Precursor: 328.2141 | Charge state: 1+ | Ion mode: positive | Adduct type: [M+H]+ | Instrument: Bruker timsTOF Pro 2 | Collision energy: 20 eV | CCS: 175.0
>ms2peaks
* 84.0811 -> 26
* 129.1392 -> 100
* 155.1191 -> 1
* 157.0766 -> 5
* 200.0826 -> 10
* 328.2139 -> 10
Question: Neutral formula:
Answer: C18H25N5O
Question: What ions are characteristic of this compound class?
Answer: 84.0811 = tetrahydropyridinium (piperidine type)
Question: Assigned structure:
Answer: CN(C)C1CCCN(C(=O)NCc2ccccc2-n2cccn2)C1
